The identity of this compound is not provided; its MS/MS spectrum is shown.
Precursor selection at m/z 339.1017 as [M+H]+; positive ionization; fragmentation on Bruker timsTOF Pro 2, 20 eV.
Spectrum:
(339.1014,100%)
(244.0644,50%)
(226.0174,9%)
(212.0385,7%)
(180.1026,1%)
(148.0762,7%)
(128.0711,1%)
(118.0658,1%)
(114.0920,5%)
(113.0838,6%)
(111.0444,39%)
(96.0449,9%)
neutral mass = 338.0936
formula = C15H18N2O5S
smiles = COC1CC(COc2cccnc2)N(S(=O)(=O)c2ccco2)C1
